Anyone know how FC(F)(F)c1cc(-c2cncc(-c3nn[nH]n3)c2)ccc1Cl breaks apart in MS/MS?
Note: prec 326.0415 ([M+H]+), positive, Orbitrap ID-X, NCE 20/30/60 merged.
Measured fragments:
82.0288:4 188.0264:4[C11H7ClN+] 202.0466:2[C12H6F2N+] 214.0058:3 217.0033:2 222.0527:6[C12H7F3N+] 257.0214:3[C12H7ClF3N+] 258.0231:2 283.0249:34 298.0363:100 326.0433:5[C13H8ClF3N5+]
